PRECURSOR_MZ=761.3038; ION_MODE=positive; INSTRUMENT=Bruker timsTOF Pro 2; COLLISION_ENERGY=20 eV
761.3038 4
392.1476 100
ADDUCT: [2M+Na]+
FORMULA: C21H23NO5
